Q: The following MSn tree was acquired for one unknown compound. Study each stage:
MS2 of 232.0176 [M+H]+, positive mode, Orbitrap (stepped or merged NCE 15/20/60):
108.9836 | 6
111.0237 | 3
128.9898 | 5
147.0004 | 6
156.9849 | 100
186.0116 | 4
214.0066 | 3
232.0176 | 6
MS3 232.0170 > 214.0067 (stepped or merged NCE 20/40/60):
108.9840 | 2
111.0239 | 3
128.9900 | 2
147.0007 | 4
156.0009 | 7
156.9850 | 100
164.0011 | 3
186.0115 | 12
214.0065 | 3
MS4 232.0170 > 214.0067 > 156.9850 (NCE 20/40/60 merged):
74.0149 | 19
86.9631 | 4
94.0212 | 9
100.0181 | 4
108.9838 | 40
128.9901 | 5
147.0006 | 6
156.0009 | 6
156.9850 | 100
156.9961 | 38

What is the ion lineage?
C9H8ClFNO3+ -(H2O)-> C9H6ClFNO2+ -(C2H3NO)-> C7H3ClFO+
Which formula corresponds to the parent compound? C9H7ClFNO3. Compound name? 2-[(2-chloro-6-fluorophenyl)formamido]acetic acid. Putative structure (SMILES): O=C(O)CNC(=O)c1c(F)cccc1Cl.
